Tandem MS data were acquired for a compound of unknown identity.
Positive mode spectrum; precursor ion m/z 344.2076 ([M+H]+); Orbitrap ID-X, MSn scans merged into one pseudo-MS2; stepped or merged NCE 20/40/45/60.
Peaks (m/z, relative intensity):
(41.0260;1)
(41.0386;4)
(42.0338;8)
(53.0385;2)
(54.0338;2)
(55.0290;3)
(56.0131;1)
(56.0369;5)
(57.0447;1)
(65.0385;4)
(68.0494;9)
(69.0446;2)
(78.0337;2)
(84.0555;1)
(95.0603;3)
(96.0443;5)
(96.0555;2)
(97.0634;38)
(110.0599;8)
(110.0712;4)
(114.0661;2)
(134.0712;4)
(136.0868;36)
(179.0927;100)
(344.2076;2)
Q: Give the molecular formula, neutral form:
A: C18H25N5O2
Q: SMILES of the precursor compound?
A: Cc1nc2n(n1)CC(NC(=O)Nc1cccc(OCC(C)C)c1)CC2
